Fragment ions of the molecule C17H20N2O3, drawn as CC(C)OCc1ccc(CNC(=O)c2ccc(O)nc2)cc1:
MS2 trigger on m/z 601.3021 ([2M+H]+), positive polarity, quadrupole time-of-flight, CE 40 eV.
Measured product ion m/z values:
(241.098;1000),
(120.081;129),
(122.023;97),
(121.064;23)
CCS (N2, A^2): 244.7
